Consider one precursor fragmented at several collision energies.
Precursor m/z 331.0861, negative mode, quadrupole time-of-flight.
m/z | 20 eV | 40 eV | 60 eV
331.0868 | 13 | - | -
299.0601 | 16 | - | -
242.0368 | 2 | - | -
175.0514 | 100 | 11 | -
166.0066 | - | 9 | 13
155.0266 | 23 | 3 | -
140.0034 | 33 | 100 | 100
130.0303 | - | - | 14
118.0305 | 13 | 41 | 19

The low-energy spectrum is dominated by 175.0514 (C9H7N2O2-), the high-energy spectrum by 140.0034 (C7H5ClO-).
ADDUCT: [M-H]-
FRAGMENTS: 299.0601 C16H12ClN2O2-, 175.0514 C9H7N2O2-, 166.0066 C8H5ClNO-, 155.0266 C8H8ClO-, 140.0034 C7H5ClO-, 130.0303 C8H4NO-, 118.0305 C7H4NO-
FORMULA: C17H17ClN2O3
SMILES: CNC(=O)c1cccc(NC(=O)Cc2cc(Cl)ccc2OC)c1
